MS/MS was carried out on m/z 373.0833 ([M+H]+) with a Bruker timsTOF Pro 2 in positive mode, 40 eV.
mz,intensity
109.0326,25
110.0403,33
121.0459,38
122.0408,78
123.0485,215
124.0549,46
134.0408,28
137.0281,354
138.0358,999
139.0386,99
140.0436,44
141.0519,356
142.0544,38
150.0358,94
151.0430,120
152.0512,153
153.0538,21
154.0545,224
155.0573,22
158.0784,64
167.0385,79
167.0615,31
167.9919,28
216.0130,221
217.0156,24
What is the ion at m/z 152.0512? C8H7FNO+
From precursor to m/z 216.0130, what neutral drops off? C8H9F2N
Molecular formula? C16H15F3N2O3S
Output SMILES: CS(=O)(=O)Nc1ccc(F)cc1C(=O)NCCc1cc(F)ccc1F
